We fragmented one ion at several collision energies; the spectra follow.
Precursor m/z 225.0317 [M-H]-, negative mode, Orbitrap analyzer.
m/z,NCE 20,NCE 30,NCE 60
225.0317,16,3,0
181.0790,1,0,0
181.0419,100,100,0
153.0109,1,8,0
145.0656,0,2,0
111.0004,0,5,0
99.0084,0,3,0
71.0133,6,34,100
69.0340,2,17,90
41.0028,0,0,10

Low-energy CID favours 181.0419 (C10H10ClO-), whereas high-energy CID favours 71.0133 (C3H3O2-).
Q: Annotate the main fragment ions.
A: 181.0419 C10H10ClO-, 71.0133 C3H3O2-, 69.0340 C4H5O-, 41.0028 C2HO-
Q: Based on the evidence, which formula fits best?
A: C11H11ClO3
Q: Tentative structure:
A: O=C(O)C1CC(O)(c2cccc(Cl)c2)C1
Q: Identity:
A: 3-(3-chlorophenyl)-3-hydroxycyclobutane-1-carboxylic acid
